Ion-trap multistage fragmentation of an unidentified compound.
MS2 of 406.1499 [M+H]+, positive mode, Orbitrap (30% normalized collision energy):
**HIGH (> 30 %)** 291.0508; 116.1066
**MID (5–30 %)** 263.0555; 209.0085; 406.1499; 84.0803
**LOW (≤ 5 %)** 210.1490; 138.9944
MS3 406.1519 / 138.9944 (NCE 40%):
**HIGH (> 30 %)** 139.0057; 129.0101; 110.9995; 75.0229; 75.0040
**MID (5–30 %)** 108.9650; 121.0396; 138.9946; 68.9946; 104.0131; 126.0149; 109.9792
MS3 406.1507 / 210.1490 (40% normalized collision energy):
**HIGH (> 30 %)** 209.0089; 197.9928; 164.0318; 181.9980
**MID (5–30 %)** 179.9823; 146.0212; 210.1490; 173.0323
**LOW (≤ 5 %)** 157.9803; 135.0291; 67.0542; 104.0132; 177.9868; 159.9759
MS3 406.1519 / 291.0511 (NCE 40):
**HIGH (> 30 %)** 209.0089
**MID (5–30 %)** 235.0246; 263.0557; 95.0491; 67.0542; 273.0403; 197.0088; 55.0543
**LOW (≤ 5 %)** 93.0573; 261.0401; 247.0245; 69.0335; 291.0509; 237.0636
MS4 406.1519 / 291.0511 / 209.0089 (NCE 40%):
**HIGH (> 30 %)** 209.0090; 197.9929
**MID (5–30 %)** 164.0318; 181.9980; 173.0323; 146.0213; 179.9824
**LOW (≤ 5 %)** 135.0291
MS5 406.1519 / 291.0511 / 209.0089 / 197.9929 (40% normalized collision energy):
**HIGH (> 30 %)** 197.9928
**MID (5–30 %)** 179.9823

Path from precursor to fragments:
C18H24ClF3N3O2+, minus C6H4ClF3N2 gives C12H20NO2+
C18H24ClF3N3O2+, minus C6H13NO gives C12H11ClF3N2O+, minus C5H6O gives C7H5ClF3N2+
{"formula": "C18H23ClF3N3O2", "smiles": "COC1CCCN(C(=O)C2CCN(c3ncc(C(F)(F)F)cc3Cl)CC2)C1"}
